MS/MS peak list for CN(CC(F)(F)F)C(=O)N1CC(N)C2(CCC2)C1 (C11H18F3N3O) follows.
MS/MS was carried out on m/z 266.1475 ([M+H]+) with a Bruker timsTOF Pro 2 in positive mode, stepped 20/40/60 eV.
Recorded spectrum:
153.1026, 100; 90.0354, 64; 85.0402, 51; 140.0321, 41; 266.1476, 21; 110.0970, 15; 93.0703, 15; 77.0391, 13; 136.0760, 13; 91.0547, 12; 81.0705, 7; 96.0812, 6; 108.0811, 4; 79.0549, 4; 249.1212, 4; 124.0760, 3; 80.0500, 3; 82.0666, 3
Collision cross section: 154.7
